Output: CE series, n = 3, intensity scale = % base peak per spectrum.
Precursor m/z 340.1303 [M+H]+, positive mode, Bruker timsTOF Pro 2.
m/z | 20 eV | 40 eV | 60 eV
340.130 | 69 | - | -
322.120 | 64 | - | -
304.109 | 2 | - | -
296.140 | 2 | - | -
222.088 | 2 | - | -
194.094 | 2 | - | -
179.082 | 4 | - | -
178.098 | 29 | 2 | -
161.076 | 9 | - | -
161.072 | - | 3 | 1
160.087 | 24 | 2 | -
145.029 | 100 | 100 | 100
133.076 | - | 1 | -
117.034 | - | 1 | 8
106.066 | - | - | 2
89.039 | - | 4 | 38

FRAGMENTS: 322.120 C18H16N3O3+, 178.098 C9H12N3O+, 160.087 C9H10N3+, 145.029 C9H5O2+, 89.039 C7H5+
FORMULA: C18H17N3O4
SMILES: O=C(O)c1cn[nH]c1C1CCCCN1C(=O)c1coc2ccccc12
